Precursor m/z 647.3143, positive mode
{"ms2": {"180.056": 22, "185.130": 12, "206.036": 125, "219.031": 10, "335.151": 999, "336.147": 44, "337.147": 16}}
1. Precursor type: [2M+Na]+
2. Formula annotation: C14H24N4O2S
3. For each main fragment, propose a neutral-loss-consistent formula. 335.151 C14H24N4NaO2S+; 206.036 C7H9N3NaOS+
4. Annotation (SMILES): CC(C)c1nnc(CNC(=O)NC(C)C2CCOCC2)s1
5. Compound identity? 1-[1-(oxan-4-yl)ethyl]-3-{[5-(propan-2-yl)-1,3,4-thiadiazol-2-yl]methyl}urea
6. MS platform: Bruker timsTOF Pro 2
7. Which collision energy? 60 eV
8. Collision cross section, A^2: 248.8
